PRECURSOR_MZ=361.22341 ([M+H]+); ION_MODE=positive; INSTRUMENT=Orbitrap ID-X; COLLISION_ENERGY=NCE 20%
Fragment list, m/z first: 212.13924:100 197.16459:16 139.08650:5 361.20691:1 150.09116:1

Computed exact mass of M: 360.2161
Top-ranked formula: C19H28N4O3
In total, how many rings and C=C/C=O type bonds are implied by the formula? 8
Functional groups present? amide; methoxy; tertiary amine; urea; benzene ring; piperidine
Structure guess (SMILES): COc1cccc2c1CN(C(=O)NC1CCN(CC(=O)N(C)C)CC1)C2
